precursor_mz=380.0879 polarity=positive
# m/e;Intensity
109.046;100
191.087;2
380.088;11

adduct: [M+H]+
formula: C17H15F2N3O3S
smiles: COc1cc(S(=O)(=O)Nc2ccnn2Cc2ccc(F)cc2)ccc1F
instrument: Bruker timsTOF Pro 2
collision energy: 20 eV
ccs: 185.3
